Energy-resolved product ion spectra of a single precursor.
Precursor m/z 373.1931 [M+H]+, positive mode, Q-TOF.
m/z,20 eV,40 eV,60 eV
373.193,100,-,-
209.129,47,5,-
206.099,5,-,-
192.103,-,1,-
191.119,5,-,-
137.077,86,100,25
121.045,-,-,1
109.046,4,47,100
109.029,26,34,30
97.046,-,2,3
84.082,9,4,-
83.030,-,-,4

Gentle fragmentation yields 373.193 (C21H26FN2O3+) as the main ion, while stronger fragmentation makes 109.046 (C7H6F+) the main ion.
- Determine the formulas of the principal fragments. 137.077 C9H10F+, 109.046 C7H6F+
- Molecular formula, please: C21H25FN2O3
- Inferred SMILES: Cc1occc1C(=O)NC1CCN(C(=O)C(C)(C)c2cccc(F)c2)CC1
